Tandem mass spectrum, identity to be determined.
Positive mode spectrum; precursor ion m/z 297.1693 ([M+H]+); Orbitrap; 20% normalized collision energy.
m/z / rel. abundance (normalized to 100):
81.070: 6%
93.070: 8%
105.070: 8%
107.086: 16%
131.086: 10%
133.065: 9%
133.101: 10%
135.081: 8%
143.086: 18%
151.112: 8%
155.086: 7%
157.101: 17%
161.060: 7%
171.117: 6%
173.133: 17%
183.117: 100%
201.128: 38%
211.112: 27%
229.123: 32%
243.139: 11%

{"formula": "C16H24O5", "np_class": "Terpenoids > Sesquiterpenoids", "smiles": "C1(C(=C)C(=O)OC)C(O)CC(C)(C=C)C(C(=C)CO)C1O", "name": "METHYL 2-[4-ETHENYL-2,6-DIHYDROXY-3-(3-HYDROXYPROP-1-EN-2-YL)-4-METHYLCYCLOHEXYL]PROP-2-ENOATE"}
